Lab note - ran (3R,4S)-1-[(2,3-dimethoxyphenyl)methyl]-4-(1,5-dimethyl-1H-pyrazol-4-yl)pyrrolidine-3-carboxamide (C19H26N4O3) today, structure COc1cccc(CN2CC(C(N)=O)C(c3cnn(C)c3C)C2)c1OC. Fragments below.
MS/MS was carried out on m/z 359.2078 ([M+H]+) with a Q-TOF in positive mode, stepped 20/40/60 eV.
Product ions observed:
{77.039, 2%};{91.055, 18%};{121.065, 3%};{123.081, 2%};{135.044, 25%};{136.052, 100%};{151.076, 34%};{359.209, 56%}
